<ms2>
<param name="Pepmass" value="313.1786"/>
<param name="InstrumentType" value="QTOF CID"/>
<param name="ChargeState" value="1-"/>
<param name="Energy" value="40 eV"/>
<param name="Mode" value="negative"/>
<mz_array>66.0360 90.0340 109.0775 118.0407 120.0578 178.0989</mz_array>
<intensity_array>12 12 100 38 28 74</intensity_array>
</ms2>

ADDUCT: [M-H]-
NEUTRAL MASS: 314.1855
CANDIDATE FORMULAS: C16H22N6O (+1.2 ppm), C14H27N4O2P (-4.1 ppm), C11H22F4N6 (+5.3 ppm), C10H24F2N6O3 (-6.1 ppm); 23 CHNOPSFCl formulas within 10 ppm
FORMULA: C16H22N6O
GROUPS: amide; pyrazole
SMILES: CCCc1cc(C(=O)N2CCCN(c3cccnn3)CC2)[nH]n1
